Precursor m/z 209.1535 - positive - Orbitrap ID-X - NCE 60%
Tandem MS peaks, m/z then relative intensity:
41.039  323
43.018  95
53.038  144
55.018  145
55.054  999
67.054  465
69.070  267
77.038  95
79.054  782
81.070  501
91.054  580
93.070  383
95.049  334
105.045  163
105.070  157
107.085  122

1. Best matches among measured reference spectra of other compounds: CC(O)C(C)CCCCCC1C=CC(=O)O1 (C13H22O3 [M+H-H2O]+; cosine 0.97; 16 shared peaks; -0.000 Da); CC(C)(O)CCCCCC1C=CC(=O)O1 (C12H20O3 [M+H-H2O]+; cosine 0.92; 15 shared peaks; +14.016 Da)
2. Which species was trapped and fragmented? [M+H-H2O]+
3. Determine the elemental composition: C13H22O3
4. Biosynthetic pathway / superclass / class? Polyketides > Miscellaneous polyketides > Miscellaneous polyketides
5. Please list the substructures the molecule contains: lactone, alcohol
6. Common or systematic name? (2S)-2-(6-hydroxy-6-methyloctyl)-2H-furan-5-one
7. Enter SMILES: CCC(C)(O)CCCCCC1C=CC(=O)O1
